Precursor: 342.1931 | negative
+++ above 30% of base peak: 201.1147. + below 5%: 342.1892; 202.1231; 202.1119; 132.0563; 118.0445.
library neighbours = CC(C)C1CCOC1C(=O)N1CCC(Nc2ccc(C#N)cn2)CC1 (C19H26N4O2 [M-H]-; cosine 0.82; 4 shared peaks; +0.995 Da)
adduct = [M-H]-
neutral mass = 343.2008
formula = C18H25N5O2
fragments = 201.1147 C11H13N4-
rdbe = 9
groups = amide; tertiary amine; nitrile; pyridine; morpholine; pyrrolidine
smiles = N#Cc1ccc(NCC2CCN(CCC(=O)N3CCOCC3)C2)nc1
instrument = Bruker timsTOF Pro 2
collision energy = 20/40/60 eV combined
ccs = 184.9
